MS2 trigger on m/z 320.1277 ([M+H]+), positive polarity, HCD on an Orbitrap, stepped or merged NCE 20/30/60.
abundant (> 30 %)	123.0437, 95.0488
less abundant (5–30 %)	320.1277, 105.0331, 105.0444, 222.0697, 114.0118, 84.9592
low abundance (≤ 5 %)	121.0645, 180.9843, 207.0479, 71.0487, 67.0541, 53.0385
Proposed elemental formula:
C20H17NO3
Substructures:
amide; methoxy; benzene ring
Any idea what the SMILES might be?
COc1ccccc1Oc1ccc(NC(=O)c2ccccc2)cc1
